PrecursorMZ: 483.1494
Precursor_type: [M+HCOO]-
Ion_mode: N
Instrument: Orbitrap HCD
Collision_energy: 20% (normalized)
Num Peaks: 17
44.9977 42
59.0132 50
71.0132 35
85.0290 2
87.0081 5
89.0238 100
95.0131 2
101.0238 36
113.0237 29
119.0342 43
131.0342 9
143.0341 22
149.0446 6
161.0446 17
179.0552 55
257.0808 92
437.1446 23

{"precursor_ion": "C22H27O12-", "diagnostic_ions": "113.0237 = hexuronic-acid or hexose ring fragment; 59.0132 = acetate or sugar cross-ring ion", "formula": "C21H26O10", "rdbe": "9", "np_class": "Polyketides > Chromanes > Chromones", "groups": "phenol, alcohol, glycoside, benzene ring", "smiles": "Cc1cc(=O)c2c(O)c3c(cc2o1)OC(C)(C)C(OC1OC(CO)C(O)C(O)C1O)C3", "name": "sec-o-Glucosylhamaudol", "main_family": "Apiaceae"}
